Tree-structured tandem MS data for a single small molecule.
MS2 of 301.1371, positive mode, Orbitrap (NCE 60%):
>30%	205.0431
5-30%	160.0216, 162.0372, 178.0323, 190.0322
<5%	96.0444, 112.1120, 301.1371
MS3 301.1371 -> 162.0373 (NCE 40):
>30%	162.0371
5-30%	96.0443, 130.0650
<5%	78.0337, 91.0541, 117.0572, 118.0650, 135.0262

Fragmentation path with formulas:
C17H21N2OS+ -(C8H13NO)-> C9H8NS+
Precursor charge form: [M+H]+
Formula: C17H20N2OS
Which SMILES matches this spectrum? O=C(NC1CCCCCC1)c1ccc(-c2ccsc2)nc1
